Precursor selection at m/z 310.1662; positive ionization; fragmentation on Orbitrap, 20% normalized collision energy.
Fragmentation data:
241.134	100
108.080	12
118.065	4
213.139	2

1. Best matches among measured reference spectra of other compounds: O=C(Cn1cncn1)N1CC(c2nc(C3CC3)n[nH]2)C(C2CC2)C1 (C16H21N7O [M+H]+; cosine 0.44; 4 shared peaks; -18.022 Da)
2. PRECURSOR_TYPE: [M+H]+
3. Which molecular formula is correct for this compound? C17H19N5O
4. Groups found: amide; benzene ring
5. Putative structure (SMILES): Cc1ccc(C)n1CC(=O)Nc1ccc(Cn2cncn2)cc1
